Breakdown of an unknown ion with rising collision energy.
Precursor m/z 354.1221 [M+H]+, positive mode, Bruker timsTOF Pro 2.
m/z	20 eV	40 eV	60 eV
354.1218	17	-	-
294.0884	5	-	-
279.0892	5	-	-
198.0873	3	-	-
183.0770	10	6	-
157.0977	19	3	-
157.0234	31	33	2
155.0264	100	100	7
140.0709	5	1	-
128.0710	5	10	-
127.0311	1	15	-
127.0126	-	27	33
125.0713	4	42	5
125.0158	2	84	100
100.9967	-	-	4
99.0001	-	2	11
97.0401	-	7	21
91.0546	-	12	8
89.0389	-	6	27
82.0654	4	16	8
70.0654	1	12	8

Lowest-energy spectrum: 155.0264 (C8H8ClO+) on top. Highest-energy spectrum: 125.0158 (C7H6Cl+) on top.
Which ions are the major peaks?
157.0977 C7H13N2O2+; 155.0264 C8H8ClO+; 128.0710 C6H10NO2+; 127.0311 C7H8Cl+; 125.0713 C6H9N2O+; 125.0158 C7H6Cl+; 99.0001 C5H4Cl+; 97.0401 C4H5N2O+
Formula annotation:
C16H20ClN3O4
What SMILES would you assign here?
COc1ccc(Cl)cc1CNC(=O)N1CCC2(CC1)NC(=O)CO2
